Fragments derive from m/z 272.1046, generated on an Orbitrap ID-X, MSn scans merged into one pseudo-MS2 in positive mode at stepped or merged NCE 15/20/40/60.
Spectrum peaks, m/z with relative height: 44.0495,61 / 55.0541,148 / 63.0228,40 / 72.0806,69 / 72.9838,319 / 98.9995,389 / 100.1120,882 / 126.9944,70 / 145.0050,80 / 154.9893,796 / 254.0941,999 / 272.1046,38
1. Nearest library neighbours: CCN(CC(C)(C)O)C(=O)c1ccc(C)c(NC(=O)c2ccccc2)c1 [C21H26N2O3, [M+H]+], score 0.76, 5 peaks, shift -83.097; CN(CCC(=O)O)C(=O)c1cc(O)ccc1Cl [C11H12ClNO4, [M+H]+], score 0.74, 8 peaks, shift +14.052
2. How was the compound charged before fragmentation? [M+H]+
3. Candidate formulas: C12H18NO4P (-0.1 ppm), C13H18ClNO3 (-0.7 ppm), C8H19Cl2N5O (+2.4 ppm), C12H10FN7 (-3.1 ppm), C6H18ClN7OS (-3.3 ppm); 14 CHNOPSFCl formulas within 5 ppm
4. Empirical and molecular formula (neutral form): C13H18ClNO3
5. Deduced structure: CCN(CC(C)(C)O)C(=O)c1cc(Cl)ccc1O
